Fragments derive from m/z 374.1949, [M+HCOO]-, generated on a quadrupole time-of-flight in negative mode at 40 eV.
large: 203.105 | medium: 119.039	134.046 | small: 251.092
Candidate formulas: C16H23N7O (+0.9 ppm), C13H29F2N3O2S (+5.6 ppm), C10H25F2N7O3 (-6.1 ppm), C9H28N7O4P (+8.1 ppm); 22 CHNOPSFCl formulas within 10 ppm. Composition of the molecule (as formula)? C16H23N7O. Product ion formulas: 203.105 C9H11N6-; 134.046 C5H4N5-. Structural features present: urea, piperazine. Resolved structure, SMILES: O=C(NC1CCCCC1)N1CCN(c2ccc3nncn3n2)CC1. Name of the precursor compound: N-cyclohexyl-4-{[1,2,4]triazolo[4,3-b]pyridazin-6-yl}piperazine-1-carboxamide.
